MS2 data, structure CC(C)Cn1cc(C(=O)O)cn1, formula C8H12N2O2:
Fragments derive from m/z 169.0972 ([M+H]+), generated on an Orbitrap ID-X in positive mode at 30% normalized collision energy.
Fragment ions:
Major (over 30%): 57.0698 [C4H9+], 113.0346 [C4H5N2O2+]
Moderate (5 to 30%): 69.0446 [C3H5N2+], 109.0150, 41.0386 [C3H5+], 95.0493, 95.0240 [C4H3N2O+]
